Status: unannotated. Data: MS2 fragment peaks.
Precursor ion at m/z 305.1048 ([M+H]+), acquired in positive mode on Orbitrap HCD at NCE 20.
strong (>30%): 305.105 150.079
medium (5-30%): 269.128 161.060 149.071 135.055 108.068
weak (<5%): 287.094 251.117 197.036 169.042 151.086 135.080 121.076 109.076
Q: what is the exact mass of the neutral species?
304.0979
Write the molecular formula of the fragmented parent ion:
C16H18ClN2O2+
Determine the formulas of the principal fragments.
161.060 C10H9O2+; 150.079 C8H10N2O+; 108.068 C6H8N2+
Note: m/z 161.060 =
C10H9O2+
Mass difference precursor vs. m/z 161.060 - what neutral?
C6H9ClN2
What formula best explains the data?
C16H17ClN2O2
Sum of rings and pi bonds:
9
Tentative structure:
Clc1cc(C)cc(C)c1OCC(=O)Nc1cccc(C)n1
